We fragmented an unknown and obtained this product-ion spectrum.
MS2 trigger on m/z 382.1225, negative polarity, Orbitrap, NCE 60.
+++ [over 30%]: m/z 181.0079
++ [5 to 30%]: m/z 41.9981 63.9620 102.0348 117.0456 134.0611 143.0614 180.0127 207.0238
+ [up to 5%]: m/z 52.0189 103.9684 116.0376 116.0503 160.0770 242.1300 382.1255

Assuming [M-H]-, what neutral mass results? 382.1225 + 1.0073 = 383.1298 Da.
The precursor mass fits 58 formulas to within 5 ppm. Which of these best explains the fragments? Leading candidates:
C14H22N7O2PS +1.2 ppm, 100%
C20H21N3O3S -1.5 ppm, 97%
C13H18FN9O2S +2.5 ppm, 100%
Fragment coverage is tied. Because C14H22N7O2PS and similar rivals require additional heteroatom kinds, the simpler C20H21N3O3S is chosen (-1.5 ppm; RDBE 12).
Identify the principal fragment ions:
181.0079 C7H5N2O2S-, loss of C13H15NO
180.0127 C8H6NO2S-, loss of C12H14N2O
143.0614 C9H7N2-, loss of C11H13NO3S
134.0611 C8H8NO-, loss of C12H12N2O2S
117.0456 C7H5N2-, loss of C13H15NO3S
102.0348 C7H4N-, loss of C13H16N2O3S
41.9981 CNO-, loss of C19H20N2O2S; cyanate
Structure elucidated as Cc1ccc(C(=O)N2CCC(N=C3NS(=O)(=O)c4ccccc43)CC2)cc1; its formula is C20H21N3O3S.
